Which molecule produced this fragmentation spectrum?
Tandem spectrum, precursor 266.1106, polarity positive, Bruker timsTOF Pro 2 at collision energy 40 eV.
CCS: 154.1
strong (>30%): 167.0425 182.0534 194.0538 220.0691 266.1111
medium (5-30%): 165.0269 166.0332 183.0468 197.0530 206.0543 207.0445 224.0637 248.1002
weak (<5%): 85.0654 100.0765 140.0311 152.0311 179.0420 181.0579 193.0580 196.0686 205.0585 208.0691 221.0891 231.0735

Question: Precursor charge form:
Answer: [M+H]+
Question: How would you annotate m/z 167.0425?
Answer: C8H5F2N2+
Question: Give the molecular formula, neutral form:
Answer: C13H13F2N3O
Question: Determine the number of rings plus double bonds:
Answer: 8
Question: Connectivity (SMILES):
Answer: c1(N2CCCC(O)C2)ncnc2cc(F)c(F)cc12
